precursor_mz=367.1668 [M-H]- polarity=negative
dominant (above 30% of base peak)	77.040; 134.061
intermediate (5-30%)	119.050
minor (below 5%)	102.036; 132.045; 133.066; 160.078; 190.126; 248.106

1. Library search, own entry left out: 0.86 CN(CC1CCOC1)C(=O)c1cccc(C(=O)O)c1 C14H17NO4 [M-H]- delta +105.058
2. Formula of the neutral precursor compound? C21H24N2O4
3. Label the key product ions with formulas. 190.126 C12H16NO-; 134.061 C8H8NO-; 119.050 C8H7O-; 77.040 C6H5-
4. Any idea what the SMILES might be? CN(CC1OCCN(C)C1c1ccccc1)C(=O)c1cccc(C(=O)O)c1
5. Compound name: 3-[methyl({[(2S,3S)-4-methyl-3-phenylmorpholin-2-yl]methyl})carbamoyl]benzoic acid
6. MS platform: Bruker timsTOF Pro 2
7. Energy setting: 40 eV
8. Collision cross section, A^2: 188.8
